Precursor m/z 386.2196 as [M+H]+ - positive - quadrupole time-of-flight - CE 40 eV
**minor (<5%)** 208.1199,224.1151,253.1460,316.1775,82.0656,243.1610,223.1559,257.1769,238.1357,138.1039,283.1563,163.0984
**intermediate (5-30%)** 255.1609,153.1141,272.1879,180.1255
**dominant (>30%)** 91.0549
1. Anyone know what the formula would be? C20H27N5O3
2. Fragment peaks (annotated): 272.1879 C15H22N5+; 255.1609 C15H19N4+; 180.1255 C8H14N5+; 153.1141 C7H13N4+; 91.0549 C7H7+
3. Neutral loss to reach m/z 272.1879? C5H6O3
4. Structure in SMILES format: C(OC(=O)NCc1nc(C2CCN(C(=O)CCC)CC2)n[nH]1)c1ccccc1
